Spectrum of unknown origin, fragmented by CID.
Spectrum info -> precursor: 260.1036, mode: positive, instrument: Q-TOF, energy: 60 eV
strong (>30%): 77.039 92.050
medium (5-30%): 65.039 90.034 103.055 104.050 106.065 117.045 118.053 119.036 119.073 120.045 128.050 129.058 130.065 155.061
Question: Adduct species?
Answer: [M+H]+
Question: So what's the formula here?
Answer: C13H13N3O3
Question: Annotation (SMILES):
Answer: Cc1nnc(-c2cccc(NC(=O)C3(O)CC3)c2)o1
